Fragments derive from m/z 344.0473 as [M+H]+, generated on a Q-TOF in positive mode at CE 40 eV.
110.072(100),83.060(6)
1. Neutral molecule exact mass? 343.0394
2. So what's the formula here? C13H14ClN3O4S
3. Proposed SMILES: COC(=O)c1ccc(S(=O)(=O)Nc2cc(C)nn2C)c(Cl)c1
